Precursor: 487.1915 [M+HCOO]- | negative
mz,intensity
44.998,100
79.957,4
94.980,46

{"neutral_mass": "442.1929", "formula": "C22H24F2N6O2", "precursor_ion": "C23H25F2N6O4-", "smiles": "CC(C)Oc1ccc(C(=O)N2CCN(Cc3nnnn3-c3ccc(F)c(F)c3)CC2)cc1", "instrument": "Orbitrap ID-X", "collision_energy": "NCE 60%"}
